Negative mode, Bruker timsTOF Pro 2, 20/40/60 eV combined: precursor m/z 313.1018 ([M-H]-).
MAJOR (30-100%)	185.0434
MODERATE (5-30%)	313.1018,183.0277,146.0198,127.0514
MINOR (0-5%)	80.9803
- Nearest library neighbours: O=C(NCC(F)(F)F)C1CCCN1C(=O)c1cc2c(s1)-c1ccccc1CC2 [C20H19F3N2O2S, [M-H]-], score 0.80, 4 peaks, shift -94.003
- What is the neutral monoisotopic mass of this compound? 314.1089
- Empirical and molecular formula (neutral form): C17H18N2O2S
- Groups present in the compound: amide; benzene ring; thiophene
- Identify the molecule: N-[2-({4H,5H-naphtho[1,2-b]thiophen-2-yl}formamido)ethyl]acetamide
- Please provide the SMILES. CC(=O)NCCNC(=O)c1cc2c(s1)-c1ccccc1CC2
